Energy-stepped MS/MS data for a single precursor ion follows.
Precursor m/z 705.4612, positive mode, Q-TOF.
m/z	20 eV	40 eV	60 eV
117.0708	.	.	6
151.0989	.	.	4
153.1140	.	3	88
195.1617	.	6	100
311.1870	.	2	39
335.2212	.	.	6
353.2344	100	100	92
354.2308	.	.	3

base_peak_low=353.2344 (C21H29N4O+); base_peak_high=195.1617 (C10H19N4+)
{"adduct": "[2M+H]+", "formula": "C21H28N4O", "smiles": "CC(C)n1cnnc1C1CCN(C(=O)CC2CCc3ccccc32)CC1"}
